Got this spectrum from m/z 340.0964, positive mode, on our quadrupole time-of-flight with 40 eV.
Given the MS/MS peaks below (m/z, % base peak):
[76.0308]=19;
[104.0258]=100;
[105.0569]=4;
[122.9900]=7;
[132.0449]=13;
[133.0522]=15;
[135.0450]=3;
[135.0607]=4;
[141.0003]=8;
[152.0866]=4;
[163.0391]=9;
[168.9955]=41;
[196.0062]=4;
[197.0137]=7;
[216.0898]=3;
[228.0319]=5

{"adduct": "[M+H]+", "neutral_mass": "339.0889", "candidate_formulas": "C12H11F2N7O3 (-0.1 ppm), C14H17N3O5S (+0.7 ppm), C16H19Cl2N3O (-4.1 ppm), C10H19ClN5O4P (+8.3 ppm); 86 CHNOPSFCl formulas within 10 ppm", "formula": "C14H17N3O5S", "fragments": "228.0319 C9H10NO4S+, 197.0137 C8H7NO3S+, 196.0062 C8H6NO3S+, 168.9955 C7H5O3S+, 141.0003 C6H5O2S+, 122.9900 C6H3OS+, 76.0308 C6H4+", "smiles": "CON(C)S(=O)(=O)c1cccc(C(=O)Nc2c(C)noc2C)c1", "name": "N-(3,5-dimethyl-1,2-oxazol-4-yl)-3-[methoxy(methyl)sulfamoyl]benzamide"}
